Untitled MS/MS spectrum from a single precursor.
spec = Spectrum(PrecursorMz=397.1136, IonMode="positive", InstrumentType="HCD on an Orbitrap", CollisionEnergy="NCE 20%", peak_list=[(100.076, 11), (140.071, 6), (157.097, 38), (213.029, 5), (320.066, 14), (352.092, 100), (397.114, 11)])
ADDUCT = [M+H]+
FORMULA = C17H18F2N4O3S
SMILES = COC1CC(C(N)=O)N(CC(=O)Nc2nc(-c3ccc(F)c(F)c3)cs2)C1
